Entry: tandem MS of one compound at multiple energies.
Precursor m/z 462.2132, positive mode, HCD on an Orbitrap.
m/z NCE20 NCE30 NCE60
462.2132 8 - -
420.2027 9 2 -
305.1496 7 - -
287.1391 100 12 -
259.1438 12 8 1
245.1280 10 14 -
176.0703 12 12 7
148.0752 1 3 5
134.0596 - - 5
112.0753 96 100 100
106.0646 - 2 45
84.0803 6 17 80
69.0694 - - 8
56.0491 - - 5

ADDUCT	[M+H]+
FRAGMENTS	259.1438 C15H19N2O2+; 245.1280 C14H17N2O2+; 176.0703 C10H10NO2+; 112.0753 C6H10NO+; 106.0646 C7H8N+; 84.0803 C5H10N+
FORMULA	C25H27N5O4
SMILES	CC(=O)Nc1ccc(CC(=O)N2CCCC(c3nc(-c4ccc(NC(C)=O)cc4)no3)C2)cc1
NAME	N-[4-(5-{1-[2-(4-ACETAMIDOPHENYL)ACETYL]PIPERIDIN-3-YL}-1,2,4-OXADIAZOL-3-YL)PHENYL]ACETAMIDE
